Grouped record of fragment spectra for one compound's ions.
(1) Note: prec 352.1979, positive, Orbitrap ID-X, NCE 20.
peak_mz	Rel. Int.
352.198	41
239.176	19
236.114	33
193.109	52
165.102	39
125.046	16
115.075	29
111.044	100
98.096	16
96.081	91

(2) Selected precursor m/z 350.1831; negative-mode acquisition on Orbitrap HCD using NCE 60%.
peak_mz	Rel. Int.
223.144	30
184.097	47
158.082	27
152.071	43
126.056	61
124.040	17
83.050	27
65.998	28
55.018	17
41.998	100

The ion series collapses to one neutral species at 351.1906 from 352.1979 as [M+H]+, 351.1904 from 350.1831 as [M-H]-.
FORMULA	C16H25N5O4
FRAGMENTS	from the [M+H]+ precursor, 236.114 C10H14N5O2+; 193.109 C9H13N4O+; 165.102 C9H13N2O+; 111.044 C6H7O2+; 96.081 C6H10N+
SMILES	COC1(C(=O)NC2CCN(C(=O)c3cn[nH]n3)C(C)C2)CCCOC1
